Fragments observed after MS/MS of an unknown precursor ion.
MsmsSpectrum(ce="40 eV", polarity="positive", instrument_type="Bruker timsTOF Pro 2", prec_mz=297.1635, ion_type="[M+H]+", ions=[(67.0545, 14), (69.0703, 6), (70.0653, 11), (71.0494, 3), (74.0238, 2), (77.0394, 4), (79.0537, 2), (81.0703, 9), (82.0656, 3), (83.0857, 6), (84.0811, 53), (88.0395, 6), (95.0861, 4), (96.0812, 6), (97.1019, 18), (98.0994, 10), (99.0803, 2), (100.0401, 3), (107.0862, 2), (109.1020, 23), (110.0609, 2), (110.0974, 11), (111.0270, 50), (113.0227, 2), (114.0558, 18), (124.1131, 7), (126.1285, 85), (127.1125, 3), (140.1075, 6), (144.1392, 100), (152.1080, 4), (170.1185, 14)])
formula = C15H24N2O2S
name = 4-ethyl-4-(hydroxymethyl)-N-[2-(thiophen-3-yl)ethyl]piperidine-1-carboxamide
smiles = CCC1(CO)CCN(C(=O)NCCc2ccsc2)CC1
